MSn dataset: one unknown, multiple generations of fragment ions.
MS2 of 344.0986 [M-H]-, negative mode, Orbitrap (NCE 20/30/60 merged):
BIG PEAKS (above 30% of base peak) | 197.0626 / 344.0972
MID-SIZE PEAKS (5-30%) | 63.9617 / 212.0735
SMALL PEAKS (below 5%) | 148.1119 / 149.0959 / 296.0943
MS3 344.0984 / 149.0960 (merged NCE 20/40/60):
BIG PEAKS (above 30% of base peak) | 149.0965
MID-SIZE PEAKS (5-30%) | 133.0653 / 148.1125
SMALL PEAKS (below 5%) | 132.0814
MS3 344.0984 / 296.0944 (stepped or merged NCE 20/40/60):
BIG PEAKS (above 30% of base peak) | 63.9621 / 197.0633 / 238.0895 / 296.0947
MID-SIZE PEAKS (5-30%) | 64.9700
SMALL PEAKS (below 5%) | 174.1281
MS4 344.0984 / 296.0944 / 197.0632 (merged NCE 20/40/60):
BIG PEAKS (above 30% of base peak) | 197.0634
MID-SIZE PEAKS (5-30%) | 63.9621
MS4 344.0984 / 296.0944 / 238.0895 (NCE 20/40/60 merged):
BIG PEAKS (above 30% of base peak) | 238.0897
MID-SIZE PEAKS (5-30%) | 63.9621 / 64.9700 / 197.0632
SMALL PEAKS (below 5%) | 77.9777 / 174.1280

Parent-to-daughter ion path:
C15H22NO4S2-, minus CH4S gives C14H18NO4S-, minus C4H5NO2 gives C10H13O2S-
C15H22NO4S2-, minus CH4S gives C14H18NO4S-, minus C2H2O2 gives C12H16NO2S-
formula	C15H23NO4S2
smiles	c1cc(C(C)(C)C)ccc1S(=O)(=O)NC(CCSC)C(=O)O
